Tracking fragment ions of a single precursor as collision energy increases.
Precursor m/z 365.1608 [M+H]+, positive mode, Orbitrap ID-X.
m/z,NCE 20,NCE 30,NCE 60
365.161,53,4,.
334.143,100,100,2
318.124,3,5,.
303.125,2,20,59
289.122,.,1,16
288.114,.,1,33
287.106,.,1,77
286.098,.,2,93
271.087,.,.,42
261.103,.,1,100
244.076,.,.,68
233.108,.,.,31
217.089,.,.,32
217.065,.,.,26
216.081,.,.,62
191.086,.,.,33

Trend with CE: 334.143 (C19H18N4O2+) dominant early, 261.103 (C17H13N2O+) dominant late.
FRAGMENTS	334.143 C19H18N4O2+, 303.125 C18H15N4O+, 288.114 C18H14N3O+, 286.098 C18H12N3O+, 271.087 C18H11N2O+, 261.103 C17H13N2O+, 244.076 C17H10NO+, 233.108 C16H13N2+
FORMULA	C20H20N4O3
SMILES	c1cc(C(N)=NOC)ccc1-c1ccc(-c2ccc(C(N)=NOC)cc2)o1
